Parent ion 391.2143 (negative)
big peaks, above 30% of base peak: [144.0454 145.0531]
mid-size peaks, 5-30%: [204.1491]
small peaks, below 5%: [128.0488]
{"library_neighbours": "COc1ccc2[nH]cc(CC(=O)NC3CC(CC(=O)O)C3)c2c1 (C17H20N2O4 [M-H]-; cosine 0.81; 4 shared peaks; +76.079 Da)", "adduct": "[M-H]-", "neutral_mass": "392.2212", "candidate_formulas": "C23H28N4O2 (+0.9 ppm), C20H29FN4O3 (-2.0 ppm), C18H34FN2O4P (-6.2 ppm), C20H29F5N2 (-9.0 ppm); 55 CHNOPSFCl formulas within 10 ppm", "formula": "C23H28N4O2", "precursor_ion": "C23H27N4O2-", "fragments": "204.1491 C12H18N3-, 144.0454 C9H6NO-, 128.0488 C9H6N-", "groups": "amide; methoxy; tertiary amine; aniline nitrogen; benzene ring; indole; piperazine", "smiles": "COc1cccc2[nH]cc(CC(=O)Nc3cc(C)cc(N4CCN(C)CC4)c3)c12", "instrument": "Bruker timsTOF Pro 2", "collision_energy": "60 eV", "ccs": "205.0"}
